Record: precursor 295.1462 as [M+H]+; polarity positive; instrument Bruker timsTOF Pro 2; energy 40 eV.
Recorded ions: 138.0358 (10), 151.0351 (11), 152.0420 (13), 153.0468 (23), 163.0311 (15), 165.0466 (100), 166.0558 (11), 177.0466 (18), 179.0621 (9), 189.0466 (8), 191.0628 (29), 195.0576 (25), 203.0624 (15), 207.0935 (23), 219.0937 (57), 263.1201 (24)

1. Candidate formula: C15H19FN2O3
2. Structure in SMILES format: COCC1CN(c2nc3cc(F)ccc3o2)CC(C)(C)O1
